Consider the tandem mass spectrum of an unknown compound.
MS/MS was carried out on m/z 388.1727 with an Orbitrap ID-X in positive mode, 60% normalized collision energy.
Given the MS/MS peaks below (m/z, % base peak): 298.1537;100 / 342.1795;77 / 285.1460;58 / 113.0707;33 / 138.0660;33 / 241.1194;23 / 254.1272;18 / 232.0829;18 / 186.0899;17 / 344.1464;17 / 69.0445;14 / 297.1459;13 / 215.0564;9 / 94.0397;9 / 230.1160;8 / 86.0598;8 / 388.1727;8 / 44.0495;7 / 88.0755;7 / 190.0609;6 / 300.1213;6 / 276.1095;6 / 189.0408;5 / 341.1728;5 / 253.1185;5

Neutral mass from [M+H]+: 388.1727 - 1.0073 = 387.1654 Da.
Got 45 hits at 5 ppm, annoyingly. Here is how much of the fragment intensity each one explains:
C17H21N7O4 -0.2 ppm, 100%
C13H26FN3O9 +0.3 ppm, 84%
C13H25F3N5O3P +1.8 ppm, 89%
C14H30FN3O4S2 -1.9 ppm, 90%
C13H28F2N5O2PS -3.9 ppm, 92%
Record: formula C17H21N7O4; mass accuracy -0.2 ppm; RDBE 11; chosen by fragment support.
Formulas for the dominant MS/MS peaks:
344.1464 C15H18N7O3+, loss of C2H4O
342.1795 C17H22N6O2+, loss of a nitro radical (NO2)
297.1459 C15H17N6O+, loss of C2H5NO3
285.1460 C14H17N6O+, loss of C3H5NO3
241.1194 C12H13N6+, loss of C5H9NO4
232.0829 C10H10N5O2+, loss of C7H12N2O2
86.0598 C4H8NO+, loss of C13H14N6O3
Each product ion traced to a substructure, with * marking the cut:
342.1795 *c1ccc(Nc2nc(N3CCOCC3)nc(N3CCOCC3)n2)cc1
These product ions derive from O=[N+]([O-])c1ccc(Nc2nc(N3CCOCC3)nc(N3CCOCC3)n2)cc1, molecular formula C17H21N7O4.
